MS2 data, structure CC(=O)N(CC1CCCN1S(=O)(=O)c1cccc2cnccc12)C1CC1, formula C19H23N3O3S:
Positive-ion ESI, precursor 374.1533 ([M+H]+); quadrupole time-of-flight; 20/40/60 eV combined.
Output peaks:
large [> 30 %]: m/z 113.0842 126.0920 129.0579 182.1418 374.1543
medium [5–30 %]: m/z 84.0812 94.0657 96.0814 108.0815 110.0970 122.0972 123.1047 125.0841 165.1392 181.1342 197.1292 249.0697 332.1441
small [≤ 5 %]: m/z 112.0762 194.0279
Ion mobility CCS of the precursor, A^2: 183.9
